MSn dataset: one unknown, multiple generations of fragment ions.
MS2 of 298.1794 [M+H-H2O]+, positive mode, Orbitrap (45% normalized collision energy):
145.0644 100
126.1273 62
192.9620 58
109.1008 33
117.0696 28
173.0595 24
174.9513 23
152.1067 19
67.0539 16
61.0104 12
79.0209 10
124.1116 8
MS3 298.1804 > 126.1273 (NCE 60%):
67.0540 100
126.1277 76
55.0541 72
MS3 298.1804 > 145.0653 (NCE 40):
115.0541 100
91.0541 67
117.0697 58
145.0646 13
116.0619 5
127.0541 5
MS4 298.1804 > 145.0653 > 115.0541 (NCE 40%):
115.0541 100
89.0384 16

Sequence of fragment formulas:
C19H24NO2+ -(C11H8O2)-> C8H16N+
C19H24NO2+ -(C9H15NO)-> C10H9O+ -(CH2O)-> C9H7+
- Which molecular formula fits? C19H25NO3
- Chemical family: Phenylpropanoids and polyketides / Phenylpropanoic acids
- Which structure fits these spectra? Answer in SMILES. O=C(O)C(CC(=O)N1CC2CCCCC2C1)Cc1ccccc1
- Name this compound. Mitiglinide
